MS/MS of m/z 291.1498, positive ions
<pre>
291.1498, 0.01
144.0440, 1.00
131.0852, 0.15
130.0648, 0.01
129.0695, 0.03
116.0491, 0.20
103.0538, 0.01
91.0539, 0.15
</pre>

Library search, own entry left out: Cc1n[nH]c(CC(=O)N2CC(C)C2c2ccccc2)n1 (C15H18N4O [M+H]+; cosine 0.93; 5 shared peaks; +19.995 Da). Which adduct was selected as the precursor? [M+H]+. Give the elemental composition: C19H18N2O. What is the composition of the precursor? C19H19N2O+. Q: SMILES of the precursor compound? Cc1c(C#N)cccc1C(=O)N1CCC(c2ccccc2)C1. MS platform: Orbitrap ID-X. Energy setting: NCE 45.
